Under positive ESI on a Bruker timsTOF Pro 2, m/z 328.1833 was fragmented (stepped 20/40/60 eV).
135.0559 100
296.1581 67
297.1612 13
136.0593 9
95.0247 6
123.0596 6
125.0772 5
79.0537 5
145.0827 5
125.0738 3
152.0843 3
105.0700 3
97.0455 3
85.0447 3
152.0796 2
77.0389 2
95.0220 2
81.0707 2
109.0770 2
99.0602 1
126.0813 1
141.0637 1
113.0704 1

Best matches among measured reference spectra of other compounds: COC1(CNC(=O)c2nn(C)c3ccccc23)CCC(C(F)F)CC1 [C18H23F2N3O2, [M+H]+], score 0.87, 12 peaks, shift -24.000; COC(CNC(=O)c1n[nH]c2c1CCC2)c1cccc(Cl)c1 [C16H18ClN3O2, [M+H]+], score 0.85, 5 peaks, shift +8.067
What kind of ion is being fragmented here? [M+H]+
Formula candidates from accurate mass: C16H23F2N3O2 (+0.6 ppm), C17H27FNO2P (-1.0 ppm), C11H21N9O3 (-2.2 ppm), C11H24ClF2N7 (+3.2 ppm), C15H28ClF2NO2 (-5.0 ppm); 29 CHNOPSFCl formulas within 10 ppm
Top-ranked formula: C16H23F2N3O2
Loss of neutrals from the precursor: CH4O (methanol) to 296.1581
List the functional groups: amide; methoxy; pyrazole
Structure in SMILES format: COC1(CNC(=O)c2cnn(C3CC3)c2)CCC(C(F)F)CC1
Identify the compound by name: 1-cyclopropyl-N-{[4-(difluoromethyl)-1-methoxycyclohexyl]methyl}-1H-pyrazole-4-carboxamide
